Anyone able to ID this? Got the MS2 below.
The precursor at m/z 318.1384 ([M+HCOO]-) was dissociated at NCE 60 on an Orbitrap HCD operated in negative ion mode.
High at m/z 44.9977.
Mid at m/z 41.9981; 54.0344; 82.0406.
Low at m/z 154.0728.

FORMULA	C11H17F2N5O
SMILES	N(Cc1cnnn1C)C(=O)NC1CCC(F)(F)CC1
NAME	1-(4,4-difluorocyclohexyl)-3-[(1-methyl-1H-1,2,3-triazol-5-yl)methyl]urea
